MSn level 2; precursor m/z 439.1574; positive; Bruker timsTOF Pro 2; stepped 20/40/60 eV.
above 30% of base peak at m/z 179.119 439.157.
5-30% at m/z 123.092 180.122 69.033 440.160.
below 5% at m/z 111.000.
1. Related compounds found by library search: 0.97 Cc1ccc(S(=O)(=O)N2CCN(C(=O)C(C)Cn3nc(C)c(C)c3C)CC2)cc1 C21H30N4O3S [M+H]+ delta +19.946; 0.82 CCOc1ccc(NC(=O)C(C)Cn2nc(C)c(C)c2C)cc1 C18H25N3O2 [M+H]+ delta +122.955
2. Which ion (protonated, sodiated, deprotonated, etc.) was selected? [M+H]+
3. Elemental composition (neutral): C20H27ClN4O3S
4. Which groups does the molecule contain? amide; sulfonamide; benzene ring; piperazine; pyrazole; aryl chloride
5. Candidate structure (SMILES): Cc1nn(CC(C)C(=O)N2CCN(S(=O)(=O)c3ccc(Cl)cc3)CC2)c(C)c1C
